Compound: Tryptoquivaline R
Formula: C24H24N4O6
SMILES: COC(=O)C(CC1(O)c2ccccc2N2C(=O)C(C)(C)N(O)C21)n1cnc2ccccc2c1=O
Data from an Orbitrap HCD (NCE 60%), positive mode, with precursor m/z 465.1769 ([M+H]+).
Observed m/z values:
56.050 <329> C3H6N+
69.033 <344> C4H5O+
74.060 <128> C3H8NO+
120.044 <153> C7H6NO+
130.029 <165> C8H4NO+
140.050 <171> C10H6N+
147.055 <147> C8H7N2O+
154.065 <434> C11H8N+
167.061 <237> C11H7N2+
168.081 <294> C12H10N+
183.092 <160> C12H11N2+
185.071 <402> C11H9N2O+
185.108 <957> C12H13N2+
195.092 <999> C13H11N2+
196.100 <875> C13H12N2+
197.108 <246> C13H13N2+
213.103 <139> C13H13N2O+
223.087 <663> C14H11N2O+
286.098 <337> C18H12N3O+
341.103 <174> C20H13N4O2+
